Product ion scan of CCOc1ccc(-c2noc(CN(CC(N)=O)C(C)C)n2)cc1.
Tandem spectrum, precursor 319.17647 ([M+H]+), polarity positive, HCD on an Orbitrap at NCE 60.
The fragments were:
87.05495 / 1.000 C3H7N2O+
59.06013 / 0.510 C2H7N2+
72.08046 / 0.347 C4H10N+
42.03370 / 0.276 C2H4N+
129.10197 / 0.199 C6H13N2O+
147.05499 / 0.134 C8H7N2O+
70.02842 / 0.129 C3H4NO+
175.08652 / 0.088 C10H11N2O+
43.05409 / 0.041 C3H7+
225.11348 / 0.039 C13H13N4+
41.03844 / 0.034 C3H5+
121.07556 / 0.023
